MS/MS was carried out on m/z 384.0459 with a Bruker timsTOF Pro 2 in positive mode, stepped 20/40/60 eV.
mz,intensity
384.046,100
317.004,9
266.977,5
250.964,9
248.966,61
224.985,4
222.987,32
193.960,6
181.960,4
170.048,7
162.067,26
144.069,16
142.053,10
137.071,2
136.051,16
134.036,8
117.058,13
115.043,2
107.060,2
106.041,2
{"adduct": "[M+H]+", "neutral_mass": "383.0382", "precursor_ion": "C17H15BrN5O+", "fragments": "248.966 C10H6BrN2O+; 222.987 C9H8BrN2+; 170.048 C8H4N5+; 162.067 C8H8N3O+; 144.069 C9H8N2+; 142.053 C9H6N2+; 136.051 C6H6N3O+; 134.036 C6H4N3O+", "formula": "C17H14BrN5O", "rdbe": "13", "groups": "amide, benzene ring, imidazole, pyrimidine, aryl bromide", "smiles": "O=C(Nc1cnc(C2CC2)nc1)c1cn(-c2ccc(Br)cc2)cn1"}
